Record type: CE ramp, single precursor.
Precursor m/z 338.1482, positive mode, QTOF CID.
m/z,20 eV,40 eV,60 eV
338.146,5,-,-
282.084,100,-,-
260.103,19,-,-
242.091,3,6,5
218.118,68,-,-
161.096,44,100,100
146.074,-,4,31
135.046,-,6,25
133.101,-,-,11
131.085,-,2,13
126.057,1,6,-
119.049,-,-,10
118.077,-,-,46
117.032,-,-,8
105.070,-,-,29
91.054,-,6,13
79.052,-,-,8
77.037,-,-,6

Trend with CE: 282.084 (C13H13N3NaO3+) dominant early, 161.096 (C11H13O+) dominant late.
1. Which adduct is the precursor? [M+Na]+
2. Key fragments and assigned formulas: 282.084 C13H13N3NaO3+; 260.103 C13H14N3O3+; 218.118 C13H16NO2+; 161.096 C11H13O+; 133.101 C10H13+; 131.085 C10H11+; 118.077 C9H10+; 91.054 C7H7+
3. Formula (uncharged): C17H21N3O3
4. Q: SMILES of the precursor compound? Cn1nccc1C(=O)NCc1cccc(C(=O)OC(C)(C)C)c1
5. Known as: tert-butyl 3-{[(1-methyl-1H-pyrazol-5-yl)formamido]methyl}benzoate
